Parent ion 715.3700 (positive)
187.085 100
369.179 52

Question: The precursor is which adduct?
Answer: [2M+Na]+
Question: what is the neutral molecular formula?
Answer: C19H26N2O4
Question: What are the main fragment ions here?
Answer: 369.179 C19H26N2NaO4+; 187.085 C9H12N2NaO+
Question: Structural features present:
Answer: carboxylic acid; amide; benzene ring
Question: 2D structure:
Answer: CC(=O)Nc1cc(NC(=O)CC2(C(=O)O)CCCCCC2)ccc1C
Question: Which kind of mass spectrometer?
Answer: Bruker timsTOF Pro 2
Question: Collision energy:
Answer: 60 eV
Question: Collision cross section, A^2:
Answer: 265.5
